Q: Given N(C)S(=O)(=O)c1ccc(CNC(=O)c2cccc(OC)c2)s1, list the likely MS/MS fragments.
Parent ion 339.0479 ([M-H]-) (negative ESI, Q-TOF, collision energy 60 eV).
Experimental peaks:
(63.962,18),(64.971,90),(80.982,100),(92.025,6),(92.028,13),(92.029,9),(93.998,65),(107.049,7),(143.051,6),(150.054,14),(150.061,10),(174.053,8),(196.039,18),(196.043,6),(201.020,10),(228.013,9).
